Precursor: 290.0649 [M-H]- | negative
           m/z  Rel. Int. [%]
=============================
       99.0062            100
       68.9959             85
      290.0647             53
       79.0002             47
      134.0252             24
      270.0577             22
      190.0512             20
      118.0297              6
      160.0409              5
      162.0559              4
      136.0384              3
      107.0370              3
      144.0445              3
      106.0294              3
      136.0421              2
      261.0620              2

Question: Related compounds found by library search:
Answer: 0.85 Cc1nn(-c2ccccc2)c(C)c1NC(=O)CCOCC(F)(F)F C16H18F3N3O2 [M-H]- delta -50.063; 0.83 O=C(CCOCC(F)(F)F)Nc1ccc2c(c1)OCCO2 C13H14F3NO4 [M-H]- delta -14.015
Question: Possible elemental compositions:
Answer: C12H12F3NO4 (+1.1 ppm), C12H15F2NO3S (-6.5 ppm), C7H15F2N3O5S (+7.3 ppm), C10H9F4N5O (-7.4 ppm); 44 CHNOPSFCl formulas within 10 ppm
Question: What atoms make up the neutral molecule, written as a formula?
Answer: C12H12F3NO4
Question: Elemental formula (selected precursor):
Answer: C12H11F3NO4-
Question: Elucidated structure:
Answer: O=C(CCOCC(F)(F)F)Nc1ccc2c(c1)OCO2
Question: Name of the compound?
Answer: N-(1,3-dioxaindan-5-yl)-3-(2,2,2-trifluoroethoxy)propanamide
Question: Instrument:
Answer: Bruker timsTOF Pro 2
Question: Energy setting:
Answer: stepped 20/40/60 eV
Question: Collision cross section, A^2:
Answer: 162.0
